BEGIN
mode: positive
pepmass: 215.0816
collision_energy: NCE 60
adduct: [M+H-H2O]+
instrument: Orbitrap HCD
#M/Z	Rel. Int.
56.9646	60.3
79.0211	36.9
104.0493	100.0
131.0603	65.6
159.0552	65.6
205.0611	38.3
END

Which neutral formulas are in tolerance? C12H12N2O3 (+0.4 ppm), C10H14F2N2S (+1.3 ppm), C9H16ClF3O (+3.1 ppm), C7H15F3N2OS (-3.6 ppm), C6H13N6O2P (+4.9 ppm); 8 CHNOPSFCl formulas within 5 ppm. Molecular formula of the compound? C12H12N2O3. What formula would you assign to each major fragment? 159.0552 C9H7N2O+; 131.0603 C8H7N2+. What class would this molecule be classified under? Diazanaphthalenes / Naphthyridines. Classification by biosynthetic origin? Alkaloids > Nicotinic acid alkaloids. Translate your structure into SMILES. n1c(C)ccc2c(=O)c(C(=O)O)cn(CC)c12. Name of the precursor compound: nalidixic acid. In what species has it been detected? Phaseolus vulgaris.
